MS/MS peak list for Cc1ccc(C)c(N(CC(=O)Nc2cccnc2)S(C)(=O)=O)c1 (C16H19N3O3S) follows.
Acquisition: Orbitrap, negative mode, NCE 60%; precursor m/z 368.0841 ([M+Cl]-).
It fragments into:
over 30%: 93.0451 [C5H5N2-] | 5 to 30%: 254.1289 [C15H16N3O-] / 78.9852 [CH3O2S-] / 130.0654 [C9H8N-] | up to 5%: 63.9618 [O2S-] / 60.9747 [CHOS-] / 120.0811 [C8H10N-]
